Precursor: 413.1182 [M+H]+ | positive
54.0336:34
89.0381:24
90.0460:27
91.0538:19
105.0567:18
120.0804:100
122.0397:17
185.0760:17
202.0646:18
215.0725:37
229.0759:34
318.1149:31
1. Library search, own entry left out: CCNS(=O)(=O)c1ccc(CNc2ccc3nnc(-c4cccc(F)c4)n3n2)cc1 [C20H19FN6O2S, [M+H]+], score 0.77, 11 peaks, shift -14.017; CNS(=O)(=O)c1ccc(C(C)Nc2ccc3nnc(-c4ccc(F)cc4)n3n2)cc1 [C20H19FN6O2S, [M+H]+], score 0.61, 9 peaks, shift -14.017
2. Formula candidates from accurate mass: C18H27ClF2O2S2 (0.0 ppm), C16H15F3N6O4 (+0.6 ppm), C19H17FN6O2S (-2.1 ppm), C15H20ClF3N4O4 (-3.9 ppm), C13H23Cl2FN8S (-4.4 ppm); 116 CHNOPSFCl formulas within 5 ppm
3. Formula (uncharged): C19H17FN6O2S
4. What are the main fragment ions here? 318.1149 C18H13FN5+; 215.0725 C11H8FN4+; 89.0381 C7H5+
5. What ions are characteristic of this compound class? 91.0538 = benzyl/tropylium
6. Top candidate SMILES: CNS(=O)(=O)c1ccc(CNc2ccc3nnc(-c4ccccc4F)n3n2)cc1
7. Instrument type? Orbitrap ID-X
8. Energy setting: 60% (normalized)
